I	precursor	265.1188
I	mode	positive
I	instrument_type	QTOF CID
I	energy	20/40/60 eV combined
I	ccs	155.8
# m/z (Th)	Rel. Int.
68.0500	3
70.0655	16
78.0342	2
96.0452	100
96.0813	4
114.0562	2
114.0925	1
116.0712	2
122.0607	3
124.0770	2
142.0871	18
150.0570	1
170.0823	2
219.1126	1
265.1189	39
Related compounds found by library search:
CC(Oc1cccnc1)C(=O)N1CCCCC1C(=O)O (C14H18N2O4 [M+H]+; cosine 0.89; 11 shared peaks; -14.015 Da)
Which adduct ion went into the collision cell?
[M+H]+
Deduce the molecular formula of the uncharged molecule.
C13H16N2O4
Count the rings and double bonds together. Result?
7
Substructures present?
carboxylic acid; amide; pyridine; pyrrolidine
Give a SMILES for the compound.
CC(Oc1cccnc1)C(=O)N1CCCC1C(=O)O
